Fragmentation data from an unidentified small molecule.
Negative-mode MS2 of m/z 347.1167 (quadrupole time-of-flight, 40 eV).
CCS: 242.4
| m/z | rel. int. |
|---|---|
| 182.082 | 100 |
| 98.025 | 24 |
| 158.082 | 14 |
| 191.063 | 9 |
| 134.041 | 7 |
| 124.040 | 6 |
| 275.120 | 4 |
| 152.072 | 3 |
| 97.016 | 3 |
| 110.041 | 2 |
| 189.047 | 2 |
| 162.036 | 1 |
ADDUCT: [M-H]-
FORMULA: C16H17FN4O4
GROUPS: carboxylic acid, amide, benzene ring, aryl fluoride
SMILES: O=C(O)CN(C(=O)c1cn(-c2ccc(F)cc2)nn1)C1CCOCC1
